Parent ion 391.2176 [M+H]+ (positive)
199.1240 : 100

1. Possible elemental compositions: C14H32F2N4O4S (-2.3 ppm), C20H30N4O2S (+3.5 ppm), C10H28F2N10O2S (+4.6 ppm), C24H32ClFO (-5.8 ppm); 70 CHNOPSFCl formulas within 10 ppm
2. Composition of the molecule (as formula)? C20H30N4O2S
3. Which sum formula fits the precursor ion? C20H31N4O2S+
4. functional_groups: secondary amine, sulfonamide, benzene ring, pyrazole
5. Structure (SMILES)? C1CCCC(NS(C)(=O)=O)C1NCc1cn(-c2ccccc2)nc1C(C)C
6. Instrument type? Bruker timsTOF Pro 2
7. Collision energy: 20 eV
8. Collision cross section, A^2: 198.4
